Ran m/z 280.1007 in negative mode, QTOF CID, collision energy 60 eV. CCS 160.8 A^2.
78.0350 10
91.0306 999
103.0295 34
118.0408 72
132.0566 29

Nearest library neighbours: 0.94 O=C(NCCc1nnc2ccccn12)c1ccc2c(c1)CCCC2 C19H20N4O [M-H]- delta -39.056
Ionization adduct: [M-H]-
Monoisotopic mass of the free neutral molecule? 281.1077
Which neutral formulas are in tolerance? C15H12FN5 (+1.1 ppm), C9H14F3N5O2 (-7.1 ppm), C11H18ClF2N3O (-9.5 ppm); 22 CHNOPSFCl formulas within 10 ppm
What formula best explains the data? C15H12FN5
Report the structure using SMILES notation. N#Cc1c(F)cccc1NCCc1nnc2ccccn12
